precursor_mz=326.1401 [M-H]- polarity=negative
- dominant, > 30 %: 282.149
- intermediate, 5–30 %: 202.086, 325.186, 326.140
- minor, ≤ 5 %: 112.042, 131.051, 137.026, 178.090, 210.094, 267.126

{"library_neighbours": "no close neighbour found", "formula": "C19H21NO4", "fragments": "282.149 C18H20NO2-, 202.086 C12H12NO2-, 131.051 C9H7O-", "groups": "carboxylic acid; amide; benzene ring; furan", "smiles": "Cc1ccccc1C1(C(=O)N(C)Cc2cc(C(=O)O)c(C)o2)CC1", "name": "2-methyl-5-({N-methyl-1-[1-(2-methylphenyl)cyclopropyl]formamido}methyl)furan-3-carboxylic acid", "instrument": "Bruker timsTOF Pro 2", "collision_energy": "20 eV", "ccs": "195.8"}
